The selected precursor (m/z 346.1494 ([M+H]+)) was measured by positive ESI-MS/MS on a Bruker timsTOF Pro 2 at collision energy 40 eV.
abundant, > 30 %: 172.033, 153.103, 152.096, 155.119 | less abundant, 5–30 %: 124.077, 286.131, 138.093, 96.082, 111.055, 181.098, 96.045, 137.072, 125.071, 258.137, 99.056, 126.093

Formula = C14H18F3N5O2
Smiles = O=C1C2CCCN(C(=O)Nc3cn(C)nc3C(F)(F)F)C2CN1C
